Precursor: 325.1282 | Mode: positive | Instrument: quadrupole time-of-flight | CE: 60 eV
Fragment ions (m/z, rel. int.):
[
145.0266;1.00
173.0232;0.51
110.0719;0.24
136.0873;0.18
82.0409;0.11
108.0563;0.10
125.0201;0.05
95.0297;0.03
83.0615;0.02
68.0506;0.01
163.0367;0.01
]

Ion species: [M+H]+
Monoisotopic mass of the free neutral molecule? 324.1198
Precursor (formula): C15H16F3N4O+
Propose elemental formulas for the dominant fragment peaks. 145.0266 C7H4F3+, 136.0873 C7H10N3+, 125.0201 C7H3F2+
Top-ranked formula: C15H15F3N4O
Give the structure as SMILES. CC(NC(=O)c1ccc(C(F)F)c(F)c1)c1nnc2n1CCC2
